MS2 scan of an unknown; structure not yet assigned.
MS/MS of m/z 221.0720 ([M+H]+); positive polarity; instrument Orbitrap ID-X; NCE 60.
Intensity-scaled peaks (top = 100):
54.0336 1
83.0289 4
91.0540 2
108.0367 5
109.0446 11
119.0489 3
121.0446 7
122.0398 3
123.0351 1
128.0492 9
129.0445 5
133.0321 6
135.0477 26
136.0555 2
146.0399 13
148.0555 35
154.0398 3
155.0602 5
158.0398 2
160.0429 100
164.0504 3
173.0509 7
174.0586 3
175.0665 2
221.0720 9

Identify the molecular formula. C11H9FN2O2. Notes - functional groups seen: carboxylic acid, benzene ring, pyrazole, aryl fluoride. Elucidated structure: Cc1cc(F)ccc1-n1ccc(C(=O)O)n1.
